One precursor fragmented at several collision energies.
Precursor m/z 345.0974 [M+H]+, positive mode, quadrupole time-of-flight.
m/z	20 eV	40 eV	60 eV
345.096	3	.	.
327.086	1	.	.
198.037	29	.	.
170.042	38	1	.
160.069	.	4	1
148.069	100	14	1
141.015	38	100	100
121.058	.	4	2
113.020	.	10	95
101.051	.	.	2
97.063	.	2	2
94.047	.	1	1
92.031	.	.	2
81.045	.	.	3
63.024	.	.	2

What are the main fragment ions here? 198.037 C9H6F2NO2+, 148.069 C5H8F2N3+, 113.020 C6H3F2+
Determine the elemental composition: C14H12F4N4O2
Compound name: N-[1-(2,2-difluoroethyl)-1H-pyrazol-4-yl]-2-[(3,4-difluorophenyl)formamido]acetamide
Connectivity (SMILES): O=C(CNC(=O)c1ccc(F)c(F)c1)Nc1cnn(CC(F)F)c1
